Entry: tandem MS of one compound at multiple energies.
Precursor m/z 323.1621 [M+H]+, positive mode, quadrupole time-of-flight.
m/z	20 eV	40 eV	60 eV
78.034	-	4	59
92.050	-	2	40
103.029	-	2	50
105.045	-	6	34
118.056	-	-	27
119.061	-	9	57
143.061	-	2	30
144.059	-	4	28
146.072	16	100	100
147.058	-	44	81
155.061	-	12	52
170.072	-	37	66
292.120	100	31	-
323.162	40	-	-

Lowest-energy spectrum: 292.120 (C16H14N5O+) on top. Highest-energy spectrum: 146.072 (C8H8N3+) on top.
- State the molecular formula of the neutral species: C17H18N6O
- Proposed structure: CNC(=O)c1cccnc1N1CCN(c2ncccc2C#N)CC1
- Proposed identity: 2-[4-(3-cyanopyridin-2-yl)piperazin-1-yl]-N-methylpyridine-3-carboxamide
